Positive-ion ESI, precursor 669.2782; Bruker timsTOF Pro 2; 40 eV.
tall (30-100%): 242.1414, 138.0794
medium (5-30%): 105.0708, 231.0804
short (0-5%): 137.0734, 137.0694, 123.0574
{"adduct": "[2M+H]+", "formula": "C17H22N2O3S", "precursor_ion": "C34H45N4O6S2+", "fragments": "138.0794 C7H10N2O+; 105.0708 C8H9+", "rdbe": "8", "smiles": "CCS(=O)(=O)Nc1ccc(NC(C)c2ccccc2)cc1OC", "name": "N-{2-methoxy-4-[(1-phenylethyl)amino]phenyl}ethane-1-sulfonamide"}
